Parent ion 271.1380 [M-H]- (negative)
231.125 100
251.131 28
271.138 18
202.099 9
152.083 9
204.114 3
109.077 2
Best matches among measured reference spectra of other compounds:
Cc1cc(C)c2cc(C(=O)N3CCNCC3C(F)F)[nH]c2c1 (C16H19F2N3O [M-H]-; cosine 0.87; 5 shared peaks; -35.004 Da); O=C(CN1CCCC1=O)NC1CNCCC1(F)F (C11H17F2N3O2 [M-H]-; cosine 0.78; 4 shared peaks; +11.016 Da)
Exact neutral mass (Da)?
272.1449
Neutral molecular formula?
C12H18F2N4O
Report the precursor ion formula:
C12H17F2N4O-
Candidate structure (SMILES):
CC(C)c1cc(C(=O)NC2CNCCC2(F)F)n[nH]1
Instrument:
Bruker timsTOF Pro 2
Collision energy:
20 eV
Collision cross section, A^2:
166.1
